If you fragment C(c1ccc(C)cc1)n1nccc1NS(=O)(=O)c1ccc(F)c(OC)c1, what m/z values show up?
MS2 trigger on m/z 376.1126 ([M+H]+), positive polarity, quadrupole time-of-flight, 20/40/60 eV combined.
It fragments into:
105.070:100[C8H9+] 79.055:5[C6H7+] 103.055:5[C8H7+] 77.039:5
Ion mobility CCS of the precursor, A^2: 186.9
